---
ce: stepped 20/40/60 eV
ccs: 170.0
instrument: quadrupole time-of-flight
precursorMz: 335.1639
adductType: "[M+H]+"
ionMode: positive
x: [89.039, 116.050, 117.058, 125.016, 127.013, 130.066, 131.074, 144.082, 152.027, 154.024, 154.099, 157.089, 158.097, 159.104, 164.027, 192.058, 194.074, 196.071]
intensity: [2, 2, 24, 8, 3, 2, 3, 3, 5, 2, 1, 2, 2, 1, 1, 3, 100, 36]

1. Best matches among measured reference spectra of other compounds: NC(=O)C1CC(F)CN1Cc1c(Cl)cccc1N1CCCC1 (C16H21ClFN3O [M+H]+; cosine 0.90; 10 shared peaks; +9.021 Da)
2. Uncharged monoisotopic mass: 334.1560
3. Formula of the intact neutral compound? C17H23ClN4O
4. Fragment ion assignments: 194.074 C11H13ClN+; 125.016 C7H6Cl+; 117.058 C8H7N+
5. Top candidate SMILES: O=C1NCC2CN(Cc3c(Cl)cccc3N3CCCC3)CCN12
